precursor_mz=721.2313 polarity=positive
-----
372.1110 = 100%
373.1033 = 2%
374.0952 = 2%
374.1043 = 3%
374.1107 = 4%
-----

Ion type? [2M+Na]+
State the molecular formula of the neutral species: C15H19N5O3S
Instrument: Bruker timsTOF Pro 2
Which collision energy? 20 eV
CCS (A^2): 267.9
